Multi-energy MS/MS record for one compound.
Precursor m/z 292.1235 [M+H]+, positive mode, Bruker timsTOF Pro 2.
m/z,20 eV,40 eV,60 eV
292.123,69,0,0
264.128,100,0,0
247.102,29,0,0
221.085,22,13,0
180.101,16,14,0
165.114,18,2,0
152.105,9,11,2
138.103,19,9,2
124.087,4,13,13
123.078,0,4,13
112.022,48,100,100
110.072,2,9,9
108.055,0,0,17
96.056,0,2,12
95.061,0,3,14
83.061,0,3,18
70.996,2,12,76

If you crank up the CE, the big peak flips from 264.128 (C12H18N5S+) to 112.022 (C5H6NS+).
Question: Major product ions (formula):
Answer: 264.128 C12H18N5S+; 247.102 C12H15N4S+; 180.101 C8H12N4O+; 165.114 C8H13N4+; 138.103 C7H12N3+; 124.087 C6H10N3+; 112.022 C5H6NS+; 108.055 C5H6N3+
Question: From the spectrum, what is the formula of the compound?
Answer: C13H17N5OS
Question: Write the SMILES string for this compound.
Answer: Cc1nc(CN2CCN(c3cnn(C)c3)C(=O)C2)cs1
Question: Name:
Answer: 4-[(2-methyl-1,3-thiazol-4-yl)methyl]-1-(1-methyl-1H-pyrazol-4-yl)piperazin-2-one
